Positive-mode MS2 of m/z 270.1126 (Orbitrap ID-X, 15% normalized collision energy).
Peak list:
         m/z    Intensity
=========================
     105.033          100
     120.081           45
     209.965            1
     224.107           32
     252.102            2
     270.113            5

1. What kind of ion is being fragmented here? [M+H]+
2. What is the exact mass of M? 269.1052
3. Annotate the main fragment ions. 224.107 C15H14NO+; 120.081 C8H10N+; 105.033 C7H5O+
4. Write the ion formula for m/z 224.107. C15H14NO+
5. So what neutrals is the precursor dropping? CH2O2 (formic acid (or H2O + CO)) to 224.107
6. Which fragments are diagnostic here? 120.081 = phenylalanine immonium, 105.033 = benzoyl
7. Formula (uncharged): C16H15NO3
8. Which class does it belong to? Carboxylic acids and derivatives
9. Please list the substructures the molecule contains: carboxylic acid, amide, benzene ring
10. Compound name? N-Benzoyl-l-phenylalanine
11. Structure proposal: C(=O)(O)C(Cc1ccccc1)NC(=O)c1ccccc1
12. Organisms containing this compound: Penicillium brevicompactum
